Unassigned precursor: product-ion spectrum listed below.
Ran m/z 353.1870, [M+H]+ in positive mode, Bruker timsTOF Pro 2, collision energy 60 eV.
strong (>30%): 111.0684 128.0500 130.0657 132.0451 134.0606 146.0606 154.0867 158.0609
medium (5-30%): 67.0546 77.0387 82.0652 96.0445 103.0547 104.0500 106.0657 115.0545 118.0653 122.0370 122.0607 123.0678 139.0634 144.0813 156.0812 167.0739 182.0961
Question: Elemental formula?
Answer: C21H24N2O3
Question: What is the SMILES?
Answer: c1(OC)cc(NC2CCC3(CC2)C(=O)Nc2ccccc23)cc(OC)c1
